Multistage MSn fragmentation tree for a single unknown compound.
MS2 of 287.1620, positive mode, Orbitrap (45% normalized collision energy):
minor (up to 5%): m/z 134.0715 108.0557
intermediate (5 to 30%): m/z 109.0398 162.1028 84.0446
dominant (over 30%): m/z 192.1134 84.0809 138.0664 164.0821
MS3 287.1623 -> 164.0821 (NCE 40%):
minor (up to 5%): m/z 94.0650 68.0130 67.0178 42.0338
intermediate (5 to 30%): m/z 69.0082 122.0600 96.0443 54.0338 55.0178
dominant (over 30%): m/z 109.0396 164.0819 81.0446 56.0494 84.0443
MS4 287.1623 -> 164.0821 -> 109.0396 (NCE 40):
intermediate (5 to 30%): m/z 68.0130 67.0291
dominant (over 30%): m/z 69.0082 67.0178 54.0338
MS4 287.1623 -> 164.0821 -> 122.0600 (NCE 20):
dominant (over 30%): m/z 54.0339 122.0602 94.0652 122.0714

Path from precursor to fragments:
C14H19N6O+ -(C6H9N3)-> C8H10N3O+ -(C3H5N)-> C5H5N2O+
C14H19N6O+ -(C6H9N3)-> C8H10N3O+ -(CH2N2)-> C7H8NO+
adduct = [M+H]+
formula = C14H18N6O
smiles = Cc1cc(=O)[nH]c(N2CCCC(Nc3cnccn3)C2)n1
